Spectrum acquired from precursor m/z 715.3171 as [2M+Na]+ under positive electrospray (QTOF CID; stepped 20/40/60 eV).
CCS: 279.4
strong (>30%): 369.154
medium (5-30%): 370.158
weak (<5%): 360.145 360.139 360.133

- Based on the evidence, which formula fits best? C17H22N4O4
